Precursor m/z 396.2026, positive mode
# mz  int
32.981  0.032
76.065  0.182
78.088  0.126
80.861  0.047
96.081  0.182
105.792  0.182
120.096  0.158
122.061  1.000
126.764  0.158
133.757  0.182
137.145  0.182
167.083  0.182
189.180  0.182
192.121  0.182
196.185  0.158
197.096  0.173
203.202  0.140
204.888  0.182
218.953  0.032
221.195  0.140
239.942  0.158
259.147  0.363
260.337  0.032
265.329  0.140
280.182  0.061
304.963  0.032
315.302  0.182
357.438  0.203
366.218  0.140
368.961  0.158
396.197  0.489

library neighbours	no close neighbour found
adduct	[M+H]+
formula	C21H25N5O3
groups	amide, benzene ring, pyridine, pyrazole
smiles	CNC(=O)c1cccc(CNC(=O)CCc2c(C)c3c(C)nn(C)c3[nH]c2=O)c1
instrument	Bruker timsTOF Pro 2
collision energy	20 eV
ccs	267.8
